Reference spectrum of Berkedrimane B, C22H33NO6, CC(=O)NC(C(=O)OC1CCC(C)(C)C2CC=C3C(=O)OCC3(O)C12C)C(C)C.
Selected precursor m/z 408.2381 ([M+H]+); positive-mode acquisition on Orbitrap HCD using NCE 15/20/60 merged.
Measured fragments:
mz, Abund
72.0809, 46
91.0545, 9
114.0916, 17
117.0702, 12
131.0496, 8
131.0859, 39
133.0288, 33
142.0865, 16
143.0498, 6
143.0861, 6
145.1017, 12
160.0971, 68
161.0602, 9
175.0760, 6
187.1486, 10
213.1280, 10
231.1387, 100
249.1491, 12
390.2288, 32
391.2319, 6
